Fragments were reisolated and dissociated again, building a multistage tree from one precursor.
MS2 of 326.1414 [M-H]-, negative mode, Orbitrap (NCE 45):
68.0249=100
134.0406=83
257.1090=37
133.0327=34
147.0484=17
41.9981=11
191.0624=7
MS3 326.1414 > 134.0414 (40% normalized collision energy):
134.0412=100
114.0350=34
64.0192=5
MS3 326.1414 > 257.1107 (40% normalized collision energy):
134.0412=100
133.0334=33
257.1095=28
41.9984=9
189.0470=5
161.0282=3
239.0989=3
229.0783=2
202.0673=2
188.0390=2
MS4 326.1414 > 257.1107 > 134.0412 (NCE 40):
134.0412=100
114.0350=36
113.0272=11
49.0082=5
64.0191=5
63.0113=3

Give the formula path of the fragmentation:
C17H17FN5O- -(C9H12N4O)-> C8H5FN-
C17H17FN5O- -(C2H3N3)-> C15H14FN2O- -(C7H9NO)-> C8H5FN-
Formula: C17H18FN5O
Smiles: O=C(c1cc2cc(F)ccc2[nH]1)N1CCCC(Cn2ccnn2)C1
